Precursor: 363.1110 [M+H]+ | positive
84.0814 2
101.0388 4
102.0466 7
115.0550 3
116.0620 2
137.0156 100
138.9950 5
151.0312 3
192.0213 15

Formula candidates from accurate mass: C18H19ClN2O4 (+1.1 ppm), C17H19N2O5P (+1.6 ppm), C14H20FN2O6P (-1.6 ppm), C15H21F2N2O2PS (+2.2 ppm), C16H15F5N2O2 (-4.5 ppm); 116 CHNOPSFCl formulas within 10 ppm
Assigned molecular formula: C18H19ClN2O4
Precursor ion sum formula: C18H20ClN2O4+
Can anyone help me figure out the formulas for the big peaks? 192.0213 C10H7ClNO+
SMILES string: CC1(C(=O)O)CCN(C(=O)CCc2ncc(-c3ccc(Cl)cc3)o2)C1
Instrument: Bruker timsTOF Pro 2
CE: 60 eV
Collision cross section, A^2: 189.7
